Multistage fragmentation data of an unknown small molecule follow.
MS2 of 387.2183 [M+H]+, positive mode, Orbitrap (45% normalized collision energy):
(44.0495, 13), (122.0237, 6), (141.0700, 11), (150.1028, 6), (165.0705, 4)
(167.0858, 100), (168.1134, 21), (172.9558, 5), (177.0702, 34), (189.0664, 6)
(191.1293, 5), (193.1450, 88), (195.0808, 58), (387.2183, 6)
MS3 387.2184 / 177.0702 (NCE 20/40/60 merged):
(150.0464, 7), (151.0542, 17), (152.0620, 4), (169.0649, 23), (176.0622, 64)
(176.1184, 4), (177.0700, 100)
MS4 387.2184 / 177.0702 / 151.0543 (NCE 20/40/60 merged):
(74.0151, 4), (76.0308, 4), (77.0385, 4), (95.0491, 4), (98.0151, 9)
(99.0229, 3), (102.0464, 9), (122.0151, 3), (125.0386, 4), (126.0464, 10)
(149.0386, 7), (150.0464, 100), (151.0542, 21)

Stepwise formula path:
C24H27N4O+, minus C10H18N4O gives C14H9+, minus C2H2 gives C12H7+
{"formula": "C24H26N4O", "smiles": "O=C(C1CC1c1ccc2ccccc2c1)N1CCn2c(nnc2C2CCCC2)C1", "name": "3-cyclopentyl-7-[2-(naphthalen-2-yl)cyclopropanecarbonyl]-5H,6H,7H,8H-[1,2,4]triazolo[4,3-a]pyrazine"}
